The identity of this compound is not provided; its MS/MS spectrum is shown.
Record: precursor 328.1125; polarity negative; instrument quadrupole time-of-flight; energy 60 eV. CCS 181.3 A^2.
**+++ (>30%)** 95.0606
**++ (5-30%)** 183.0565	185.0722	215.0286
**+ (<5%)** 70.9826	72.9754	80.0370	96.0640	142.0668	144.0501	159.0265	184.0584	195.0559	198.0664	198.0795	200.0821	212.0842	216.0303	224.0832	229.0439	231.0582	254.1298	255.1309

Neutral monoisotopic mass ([M-H]-): 328.1125 + 1.0073 = 329.1198 Da
Formula: C17H19N3O2S, -0.1 ppm, RDBE 10 (one of 54 candidates at 10 ppm).
The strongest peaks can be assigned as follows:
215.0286 C11H7N2OS-, loss of C6H11NO
185.0722 C11H9N2O-, loss of C6H9NOS
183.0565 C11H7N2O-, loss of C6H11NOS
Annotation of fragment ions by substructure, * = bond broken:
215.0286 *Sc1nc(=O)c(C)c(-c2ccccc2)[nH]1
185.0722 *c1nc(=O)c(C)c(-c2ccccc2)[nH]1
183.0565 *c1nc(=O)c(C)c(-c2ccccc2)[nH]1
Best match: c1(=O)nc(SCC(=O)NCC2CC2)[nH]c(-c2ccccc2)c1C [C17H19N3O2S]
